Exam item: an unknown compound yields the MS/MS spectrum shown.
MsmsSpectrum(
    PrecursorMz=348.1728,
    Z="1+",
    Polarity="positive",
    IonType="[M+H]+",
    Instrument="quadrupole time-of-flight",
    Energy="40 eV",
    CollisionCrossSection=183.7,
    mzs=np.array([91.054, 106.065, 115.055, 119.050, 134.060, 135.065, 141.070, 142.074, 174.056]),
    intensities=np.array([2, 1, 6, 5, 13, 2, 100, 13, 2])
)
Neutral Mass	347.1634
Precursor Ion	C21H22N3O2+
Fragments	141.070 C11H9+; 134.060 C8H8NO+; 119.050 C8H7O+
Formula	C21H21N3O2
Rdbe	13
Groups	amide, urea, benzene ring
Smiles	CN(Cc1cccc(C(N)=O)c1)C(=O)NCc1ccc2ccccc2c1
